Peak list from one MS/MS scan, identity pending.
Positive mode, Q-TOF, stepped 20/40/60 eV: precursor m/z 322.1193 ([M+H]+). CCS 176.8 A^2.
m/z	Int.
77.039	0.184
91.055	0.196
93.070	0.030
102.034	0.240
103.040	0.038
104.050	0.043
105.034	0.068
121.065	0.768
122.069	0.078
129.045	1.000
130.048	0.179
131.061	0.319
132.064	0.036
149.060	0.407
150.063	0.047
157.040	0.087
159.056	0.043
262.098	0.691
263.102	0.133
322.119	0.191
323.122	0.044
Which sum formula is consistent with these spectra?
C18H15N3O3
Canonical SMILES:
O=C(OC)C(NC(=O)c1cnc2ccccc2n1)c1ccccc1
Identified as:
methyl 2-phenyl-2-[(quinoxalin-2-yl)formamido]acetate
